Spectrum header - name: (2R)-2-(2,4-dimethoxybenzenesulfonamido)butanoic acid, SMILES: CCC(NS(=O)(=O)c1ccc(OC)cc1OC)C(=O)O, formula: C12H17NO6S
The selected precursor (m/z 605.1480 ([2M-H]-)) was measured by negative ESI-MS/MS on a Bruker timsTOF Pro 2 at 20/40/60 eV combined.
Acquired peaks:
strong (>30%): 302.070
medium (5-30%): 216.035 194.001 216.030 107.051
